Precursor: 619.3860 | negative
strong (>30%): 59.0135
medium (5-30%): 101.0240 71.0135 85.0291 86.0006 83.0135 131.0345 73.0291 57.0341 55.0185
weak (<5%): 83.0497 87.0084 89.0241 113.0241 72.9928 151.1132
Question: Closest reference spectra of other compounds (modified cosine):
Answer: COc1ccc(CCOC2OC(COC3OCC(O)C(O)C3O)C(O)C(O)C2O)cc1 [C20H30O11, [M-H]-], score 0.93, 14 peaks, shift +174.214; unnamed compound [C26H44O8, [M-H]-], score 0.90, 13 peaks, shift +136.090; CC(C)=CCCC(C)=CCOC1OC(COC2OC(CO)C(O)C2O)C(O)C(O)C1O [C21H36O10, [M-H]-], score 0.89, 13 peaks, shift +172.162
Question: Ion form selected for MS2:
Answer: [M-H]-
Question: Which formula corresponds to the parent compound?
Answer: C35H56O9
Question: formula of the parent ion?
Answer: C35H55O9-
Question: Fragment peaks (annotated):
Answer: 131.0345 C5H7O4-; 101.0240 C4H5O3-; 86.0006 C3H2O3-; 85.0291 C4H5O2-; 83.0135 C4H3O2-; 73.0291 C3H5O2-; 71.0135 C3H3O2-; 59.0135 C2H3O2-
Question: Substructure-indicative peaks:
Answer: 59.0135 = acetate or sugar cross-ring ion
Question: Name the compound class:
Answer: Lipids and lipid-like molecules > Steroids and steroid derivatives > Steroidal glycosides
Question: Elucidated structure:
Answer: CC(=CCCC(C)C1CC(O)C2(C)C3CCC4C(C)(C)C(OC5OCC(O)C(O)C5O)CCC45CC35CC(O)C12C)C(=O)O
Question: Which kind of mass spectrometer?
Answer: Orbitrap ID-X
Question: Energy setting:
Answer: NCE 60%
